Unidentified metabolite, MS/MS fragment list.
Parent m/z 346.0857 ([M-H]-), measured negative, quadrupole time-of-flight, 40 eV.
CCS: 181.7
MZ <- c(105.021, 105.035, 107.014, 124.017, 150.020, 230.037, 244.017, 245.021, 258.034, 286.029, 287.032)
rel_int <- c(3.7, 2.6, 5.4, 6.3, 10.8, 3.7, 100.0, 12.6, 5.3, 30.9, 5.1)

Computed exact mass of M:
347.0924
Which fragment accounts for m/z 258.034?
C14H9ClNO2-
Empirical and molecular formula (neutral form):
C18H18ClNO4
SMILES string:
COC(=O)Cc1occc1C(=O)NC1(c2ccc(Cl)cc2)CCC1
